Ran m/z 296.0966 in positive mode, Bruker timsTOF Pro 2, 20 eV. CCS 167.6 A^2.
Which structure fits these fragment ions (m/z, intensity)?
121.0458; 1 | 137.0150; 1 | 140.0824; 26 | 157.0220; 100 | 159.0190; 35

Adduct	[M+H]+
Neutral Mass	295.0888
Formula	C14H15ClFN3O
Groups	secondary amine; benzene ring; aryl fluoride; aryl chloride
Smiles	CC(NCc1noc(C2CC2)n1)c1ccc(F)cc1Cl
